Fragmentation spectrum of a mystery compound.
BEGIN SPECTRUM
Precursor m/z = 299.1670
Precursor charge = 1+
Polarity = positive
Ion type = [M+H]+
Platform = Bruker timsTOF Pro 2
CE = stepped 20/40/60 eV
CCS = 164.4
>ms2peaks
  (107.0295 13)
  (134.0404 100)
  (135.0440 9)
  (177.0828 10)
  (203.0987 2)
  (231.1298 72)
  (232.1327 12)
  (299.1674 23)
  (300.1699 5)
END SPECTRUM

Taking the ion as [M+H]+, the neutral mass is 299.1670 - 1.0073 = 298.1597 Da.
24 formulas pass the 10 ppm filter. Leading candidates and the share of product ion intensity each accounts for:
C17H19FN4 +1.2 ppm, 88%
C7H17F3N10 +2.5 ppm, 82%
C14H20F2N4O -2.7 ppm, 60%
C9H23FN6O2S +3.4 ppm, 36%
C10H24FN4O3P +9.1 ppm, 37%
The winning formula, C17H19FN4, shows a +1.2 ppm deviation and RDBE 10.
Can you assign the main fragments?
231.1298 C14H16FN2+, loss of C3H4N2
177.0828 C10H10FN2+, loss of C7H10N2
134.0404 C8H5FN+, loss of C9H15N3
107.0295 C7H4F+, loss of C10H16N4
Substructures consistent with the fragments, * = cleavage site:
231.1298 *CC1CCCCN1Cc1ccc(F)cc1C#N
177.0828 *CCN(*)Cc1ccc(F)cc1C#N
134.0404 *Cc1ccc(F)cc1C#N
107.0295 *Cc1ccc(F)cc1*
The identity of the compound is N#Cc1cc(F)ccc1CN1CCCCC1Cn1cccn1, formula C17H19FN4.
